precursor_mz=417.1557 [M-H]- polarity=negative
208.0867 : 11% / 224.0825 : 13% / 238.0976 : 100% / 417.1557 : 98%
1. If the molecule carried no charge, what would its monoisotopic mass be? 418.1641
2. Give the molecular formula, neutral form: C23H22N4O4
3. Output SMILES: COc1ccc(OC)c(NC(=O)Cn2c(=O)n(-c3ccc(C)cc3)c3ncccc32)c1
4. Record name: N-(2,5-DIMETHOXYPHENYL)-2-[3-(4-METHYLPHENYL)-2-OXO-1H,2H,3H-IMIDAZO[4,5-B]PYRIDIN-1-YL]ACETAMIDE
5. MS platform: Orbitrap ID-X
6. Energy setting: NCE 20%
